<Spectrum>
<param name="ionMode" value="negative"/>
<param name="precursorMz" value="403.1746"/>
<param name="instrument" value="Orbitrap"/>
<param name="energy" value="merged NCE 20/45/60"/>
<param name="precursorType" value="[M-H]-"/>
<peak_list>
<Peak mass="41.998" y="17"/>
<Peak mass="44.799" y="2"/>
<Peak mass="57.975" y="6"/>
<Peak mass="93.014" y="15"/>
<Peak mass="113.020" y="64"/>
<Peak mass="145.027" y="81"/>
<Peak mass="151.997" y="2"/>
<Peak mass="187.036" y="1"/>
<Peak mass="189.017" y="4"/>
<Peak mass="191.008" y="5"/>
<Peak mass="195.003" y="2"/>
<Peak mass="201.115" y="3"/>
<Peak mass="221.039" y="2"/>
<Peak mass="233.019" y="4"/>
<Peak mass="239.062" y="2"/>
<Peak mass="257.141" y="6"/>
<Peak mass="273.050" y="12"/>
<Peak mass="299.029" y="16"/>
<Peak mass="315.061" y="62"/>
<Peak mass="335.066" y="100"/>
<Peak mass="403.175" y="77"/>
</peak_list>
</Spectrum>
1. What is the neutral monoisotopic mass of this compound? 404.1824
2. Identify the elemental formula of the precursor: C21H22F3N4O-
3. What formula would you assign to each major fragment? 257.141 C14H17N4O-, 145.027 C7H4F3-, 41.998 CNO-
4. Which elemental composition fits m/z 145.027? C7H4F3-
5. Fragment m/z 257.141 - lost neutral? C7H5F3
6. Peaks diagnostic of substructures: 41.998 = cyanate
7. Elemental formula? C21H23F3N4O
8. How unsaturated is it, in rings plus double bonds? 11
9. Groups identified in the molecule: amide, aniline nitrogen, benzene ring, piperidine, trifluoromethyl
10. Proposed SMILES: O=C(NC1CCN(c2cc3c(nn2)CCCC3)CC1)c1cccc(C(F)(F)F)c1
